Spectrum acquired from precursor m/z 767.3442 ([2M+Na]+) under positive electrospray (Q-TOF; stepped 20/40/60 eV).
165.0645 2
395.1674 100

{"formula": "C17H23F3N4O2"}
